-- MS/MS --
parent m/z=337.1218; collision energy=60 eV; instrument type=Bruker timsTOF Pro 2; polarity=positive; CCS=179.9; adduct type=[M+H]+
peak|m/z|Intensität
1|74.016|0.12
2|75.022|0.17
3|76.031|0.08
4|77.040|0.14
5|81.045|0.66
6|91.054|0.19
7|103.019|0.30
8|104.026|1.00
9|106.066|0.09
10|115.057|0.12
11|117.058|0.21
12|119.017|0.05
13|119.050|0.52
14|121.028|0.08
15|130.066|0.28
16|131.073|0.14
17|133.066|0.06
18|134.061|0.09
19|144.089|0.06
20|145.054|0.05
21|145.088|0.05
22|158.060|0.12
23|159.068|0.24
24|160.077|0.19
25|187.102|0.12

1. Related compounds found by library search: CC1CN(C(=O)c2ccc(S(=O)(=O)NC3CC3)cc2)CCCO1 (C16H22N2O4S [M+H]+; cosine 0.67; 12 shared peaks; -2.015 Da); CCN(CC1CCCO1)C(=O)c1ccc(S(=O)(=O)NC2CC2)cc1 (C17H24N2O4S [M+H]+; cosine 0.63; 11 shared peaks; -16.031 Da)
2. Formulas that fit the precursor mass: C16H20N2O4S (+0.4 ppm), C13H18F2N2O6 (+3.7 ppm), C12H20N2O9 (-7.0 ppm), C13H21ClF4O3 (+8.9 ppm); 75 CHNOPSFCl formulas within 10 ppm
3. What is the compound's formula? C16H20N2O4S
4. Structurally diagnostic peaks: 77.040 = phenyl
5. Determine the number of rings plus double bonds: 8
6. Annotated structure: O=S1(=O)CCC(N(C)C(=O)c2ccc(C(=O)NC3CC3)cc2)C1
